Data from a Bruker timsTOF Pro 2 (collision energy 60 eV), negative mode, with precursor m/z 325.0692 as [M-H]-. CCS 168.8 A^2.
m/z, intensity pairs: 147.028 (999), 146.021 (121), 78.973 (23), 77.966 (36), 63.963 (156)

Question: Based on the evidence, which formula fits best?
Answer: C14H18N2O3S2
Question: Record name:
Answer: 3-methyl-2-(2-methyl-1-benzothiophene-3-sulfonamido)butanamide
Question: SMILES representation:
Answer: Cc1sc2ccccc2c1S(=O)(=O)NC(C(N)=O)C(C)C
